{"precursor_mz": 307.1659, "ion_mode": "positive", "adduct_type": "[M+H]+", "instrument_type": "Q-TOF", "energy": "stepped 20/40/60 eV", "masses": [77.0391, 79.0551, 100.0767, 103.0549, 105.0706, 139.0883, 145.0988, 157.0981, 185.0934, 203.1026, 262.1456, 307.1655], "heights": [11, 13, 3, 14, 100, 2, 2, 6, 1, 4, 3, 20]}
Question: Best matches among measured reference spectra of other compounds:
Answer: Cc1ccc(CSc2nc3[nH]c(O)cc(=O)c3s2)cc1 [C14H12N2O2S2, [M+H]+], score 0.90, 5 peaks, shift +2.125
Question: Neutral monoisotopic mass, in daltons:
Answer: 306.1580
Question: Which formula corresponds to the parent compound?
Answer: C16H22N2O4
Question: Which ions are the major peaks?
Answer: 105.0706 C8H9+, 103.0549 C8H7+, 79.0551 C6H7+
Question: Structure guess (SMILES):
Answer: NC(=O)C1(O)CCCN(C(=O)COCCc2ccccc2)C1
